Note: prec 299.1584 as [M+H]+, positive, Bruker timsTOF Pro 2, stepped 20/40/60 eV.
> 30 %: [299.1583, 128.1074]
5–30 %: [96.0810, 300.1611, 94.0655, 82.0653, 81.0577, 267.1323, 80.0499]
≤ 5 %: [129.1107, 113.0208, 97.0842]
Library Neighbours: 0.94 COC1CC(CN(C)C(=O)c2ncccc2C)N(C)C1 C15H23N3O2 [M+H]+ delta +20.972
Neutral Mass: 298.1504
Formula: C12H21F3N2O3
Fragments: 267.1323 C11H18F3N2O2+; 128.1074 C7H14NO+; 113.0208 C3H4F3O+; 96.0810 C6H10N+; 94.0655 C6H8N+; 82.0653 C5H8N+; 81.0577 C5H7N+; 80.0499 C5H6N+
Smiles: COC1CC(CN(C)C(=O)COCC(F)(F)F)N(C)C1
